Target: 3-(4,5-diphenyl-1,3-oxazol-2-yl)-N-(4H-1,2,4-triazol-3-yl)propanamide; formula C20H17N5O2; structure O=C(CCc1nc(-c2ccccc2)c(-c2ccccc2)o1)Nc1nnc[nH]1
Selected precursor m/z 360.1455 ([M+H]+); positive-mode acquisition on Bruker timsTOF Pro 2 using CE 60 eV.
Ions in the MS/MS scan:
77.039 : 13 / 85.051 : 5 / 103.055 : 100 / 115.055 : 6 / 117.070 : 6
Ion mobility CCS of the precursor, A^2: 188.9
